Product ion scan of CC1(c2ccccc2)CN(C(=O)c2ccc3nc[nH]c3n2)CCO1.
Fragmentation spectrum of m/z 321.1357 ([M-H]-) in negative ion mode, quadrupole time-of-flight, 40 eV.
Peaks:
high [> 30 %] | 118.041
mid [5–30 %] | 117.033 131.049 132.057 162.031 172.039 187.063 201.078 234.103 321.135
low [≤ 5 %] | 116.025 159.044 173.083 183.067
Collision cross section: 177.8
